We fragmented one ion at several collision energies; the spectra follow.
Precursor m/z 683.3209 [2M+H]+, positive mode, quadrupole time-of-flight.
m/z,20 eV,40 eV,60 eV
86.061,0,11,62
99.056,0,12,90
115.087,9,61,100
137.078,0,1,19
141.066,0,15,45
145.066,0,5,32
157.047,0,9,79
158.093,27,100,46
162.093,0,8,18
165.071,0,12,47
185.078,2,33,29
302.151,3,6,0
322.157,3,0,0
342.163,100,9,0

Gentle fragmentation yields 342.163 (C16H22F2N3O3+) as the main ion, while stronger fragmentation makes 115.087 (C5H11N2O+) the main ion.
Formula: C16H21F2N3O3
Smiles: CCC(NC(=O)N1CCNC(=O)CC1)c1ccccc1OC(F)F
